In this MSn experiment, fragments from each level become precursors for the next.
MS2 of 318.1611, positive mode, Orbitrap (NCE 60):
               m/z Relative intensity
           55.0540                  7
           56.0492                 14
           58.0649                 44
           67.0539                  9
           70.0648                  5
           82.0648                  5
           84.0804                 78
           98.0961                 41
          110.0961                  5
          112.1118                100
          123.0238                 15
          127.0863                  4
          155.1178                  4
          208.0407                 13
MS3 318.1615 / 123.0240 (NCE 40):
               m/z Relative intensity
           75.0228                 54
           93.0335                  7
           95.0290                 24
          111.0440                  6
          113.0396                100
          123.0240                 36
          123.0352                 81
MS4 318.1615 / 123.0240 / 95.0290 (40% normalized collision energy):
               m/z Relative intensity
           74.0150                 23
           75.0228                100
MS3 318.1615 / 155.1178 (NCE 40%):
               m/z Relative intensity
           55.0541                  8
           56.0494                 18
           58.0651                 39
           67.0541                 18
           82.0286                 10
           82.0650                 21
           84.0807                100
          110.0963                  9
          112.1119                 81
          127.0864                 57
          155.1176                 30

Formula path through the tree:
C17H21FN3O2+, minus C9H6FNO gives C8H15N2O+
The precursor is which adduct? [M+H]+
Formula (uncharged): C17H20FN3O2
2D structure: CCN1CCCC1CNC(=O)c1cc(-c2ccccc2F)on1
